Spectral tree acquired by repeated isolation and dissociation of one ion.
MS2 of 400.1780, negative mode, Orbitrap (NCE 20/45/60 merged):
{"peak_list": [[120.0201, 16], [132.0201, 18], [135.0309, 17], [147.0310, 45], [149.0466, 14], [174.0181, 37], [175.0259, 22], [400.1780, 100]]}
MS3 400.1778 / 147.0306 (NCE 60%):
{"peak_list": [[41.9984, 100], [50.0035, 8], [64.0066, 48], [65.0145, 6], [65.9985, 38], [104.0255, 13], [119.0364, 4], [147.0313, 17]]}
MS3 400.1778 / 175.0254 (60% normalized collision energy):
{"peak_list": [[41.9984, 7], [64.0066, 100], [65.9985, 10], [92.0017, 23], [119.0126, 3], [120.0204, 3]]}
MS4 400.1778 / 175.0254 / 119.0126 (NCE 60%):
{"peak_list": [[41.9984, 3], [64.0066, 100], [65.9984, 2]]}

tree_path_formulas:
C23H22N5O2-, minus C17H19NO gives C6H3N4O-
C23H22N5O2-, minus C16H19N gives C7H3N4O2-, minus C2H2NO gives C5HN3O-
{"adduct": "[M-H]-", "formula": "C23H23N5O2", "smiles": "O=C(Cn1ncc2c(=O)[nH]cnc21)NC(CCCc1ccccc1)c1ccccc1"}
